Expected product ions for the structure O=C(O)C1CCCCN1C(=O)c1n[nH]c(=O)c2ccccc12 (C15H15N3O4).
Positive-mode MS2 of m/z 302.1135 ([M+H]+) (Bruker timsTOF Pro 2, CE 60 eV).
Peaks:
moderate, 5–30 %: 145.0405, 117.0452, 84.0809 | intense, > 30 %: 90.0339
Collision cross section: 164.8
